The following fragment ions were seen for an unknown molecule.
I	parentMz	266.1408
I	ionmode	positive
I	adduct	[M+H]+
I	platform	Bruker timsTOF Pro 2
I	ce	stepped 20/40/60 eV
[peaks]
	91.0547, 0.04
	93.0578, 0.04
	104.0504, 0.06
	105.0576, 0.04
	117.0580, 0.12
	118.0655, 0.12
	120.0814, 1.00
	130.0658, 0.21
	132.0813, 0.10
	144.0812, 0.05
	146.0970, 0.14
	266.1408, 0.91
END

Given [M+H]+, one obtains M = 266.1408 - 1.0073 = 265.1335 Da.
10 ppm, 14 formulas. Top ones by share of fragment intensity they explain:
C15H15N5 +2.9 ppm, 100%
C14H20ClN3 -4.0 ppm, 100%
C14H19NO4 +8.0 ppm, 100%
Fragment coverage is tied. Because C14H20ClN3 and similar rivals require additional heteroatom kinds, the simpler C15H15N5 is chosen (+2.9 ppm; RDBE 11).
Key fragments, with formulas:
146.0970 C10H12N+, loss of C5H4N4
130.0658 C9H8N+, loss of C6H8N4
120.0814 C8H10N+, loss of C7H6N4
118.0655 C8H8N+, loss of C7H8N4
117.0580 C8H7N+, loss of C7H9N4
Which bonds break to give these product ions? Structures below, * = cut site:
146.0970 *CCCC(C*)c1ccncc1
Note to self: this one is N#Cc1cc(N2CCCC(c3ccncc3)C2)ncn1, C15H15N5.
